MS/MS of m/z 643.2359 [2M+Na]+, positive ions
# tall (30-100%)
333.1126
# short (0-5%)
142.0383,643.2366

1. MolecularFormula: C17H15FN4O
2. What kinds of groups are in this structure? amide, benzene ring, pyrrolidine, imidazole, aryl fluoride
3. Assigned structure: O=C(c1nccn2ccnc12)N1CCC(c2ccccc2F)C1
4. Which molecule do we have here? 3-(2-fluorophenyl)-1-{imidazo[1,2-a]pyrazine-8-carbonyl}pyrrolidine
5. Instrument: Bruker timsTOF Pro 2
6. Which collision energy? 20/40/60 eV combined
7. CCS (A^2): 252.6
